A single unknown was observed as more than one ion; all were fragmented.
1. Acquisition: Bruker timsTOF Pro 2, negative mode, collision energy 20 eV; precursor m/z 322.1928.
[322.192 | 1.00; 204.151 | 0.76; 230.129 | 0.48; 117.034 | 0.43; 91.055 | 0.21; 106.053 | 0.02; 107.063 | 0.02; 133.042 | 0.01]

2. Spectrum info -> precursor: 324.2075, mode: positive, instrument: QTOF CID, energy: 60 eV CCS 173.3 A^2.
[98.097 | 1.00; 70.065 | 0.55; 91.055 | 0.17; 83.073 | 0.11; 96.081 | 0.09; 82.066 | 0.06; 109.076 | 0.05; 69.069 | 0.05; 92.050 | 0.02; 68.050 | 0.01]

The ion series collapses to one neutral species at 323.2001 from 322.1928 as [M-H]-; 323.2002 from 324.2075 as [M+H]+.
1. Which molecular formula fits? C20H25N3O
2. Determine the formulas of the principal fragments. from the [M-H]- precursor, 230.129 C13H16N3O-; 204.151 C12H18N3-; 117.034 C8H5O-; 91.055 C7H7-
3. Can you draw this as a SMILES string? c1ccc(NC(=O)Cc2ccccc2)c(NC2CCN(C)CC2)c1
